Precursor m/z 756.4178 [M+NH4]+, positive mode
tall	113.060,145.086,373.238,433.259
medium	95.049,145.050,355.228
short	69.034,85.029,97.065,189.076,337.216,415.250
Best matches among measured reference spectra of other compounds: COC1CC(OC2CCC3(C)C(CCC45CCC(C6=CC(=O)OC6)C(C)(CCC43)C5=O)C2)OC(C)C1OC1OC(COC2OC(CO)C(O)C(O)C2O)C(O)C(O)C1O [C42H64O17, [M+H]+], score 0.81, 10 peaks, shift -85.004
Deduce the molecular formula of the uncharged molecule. C38H58O14
Best-matching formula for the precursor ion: C38H62NO14+
Predicted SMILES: C12(C)CCC(OC3CC(OC)C(OC4OC(CO)C(O)C(O)C4O)C(C)O3)CC1CCC1C2CCC2(C)C(C3=CC(=O)OC3)C(OC(C)=O)CC12O
Putative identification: Urechitoxin
Taxonomic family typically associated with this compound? Apocynaceae
Which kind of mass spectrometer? Orbitrap ID-X
Which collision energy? NCE 20
